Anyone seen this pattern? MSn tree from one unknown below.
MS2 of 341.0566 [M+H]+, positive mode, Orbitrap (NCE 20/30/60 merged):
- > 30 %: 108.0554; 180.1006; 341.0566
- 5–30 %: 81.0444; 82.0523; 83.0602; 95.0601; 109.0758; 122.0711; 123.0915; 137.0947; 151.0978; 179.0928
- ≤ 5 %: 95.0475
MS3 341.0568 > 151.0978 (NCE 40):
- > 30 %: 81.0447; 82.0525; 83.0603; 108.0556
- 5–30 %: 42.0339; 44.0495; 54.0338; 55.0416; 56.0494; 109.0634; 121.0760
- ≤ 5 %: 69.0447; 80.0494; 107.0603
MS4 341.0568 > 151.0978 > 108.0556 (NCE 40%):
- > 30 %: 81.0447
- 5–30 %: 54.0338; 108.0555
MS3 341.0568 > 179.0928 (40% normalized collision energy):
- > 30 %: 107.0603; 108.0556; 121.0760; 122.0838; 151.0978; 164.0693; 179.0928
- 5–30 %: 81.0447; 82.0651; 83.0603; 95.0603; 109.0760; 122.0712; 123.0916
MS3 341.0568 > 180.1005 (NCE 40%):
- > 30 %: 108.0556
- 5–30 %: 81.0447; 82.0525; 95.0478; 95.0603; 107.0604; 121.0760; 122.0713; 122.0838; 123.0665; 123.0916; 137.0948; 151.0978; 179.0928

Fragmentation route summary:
C14H15Cl2N4O2+ -(C7H4Cl2O2)-> C7H11N4+ -(C2H5N)-> C5H6N3+
C14H15Cl2N4O2+ -(C6H4Cl2O)-> C8H11N4O+
C14H15Cl2N4O2+ -(C6H3Cl2O)-> C8H12N4O+
{"formula": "C14H14Cl2N4O2", "smiles": "C(=O)(NN=Cc1ccnn1C)C(C)Oc1cc(Cl)ccc1Cl"}
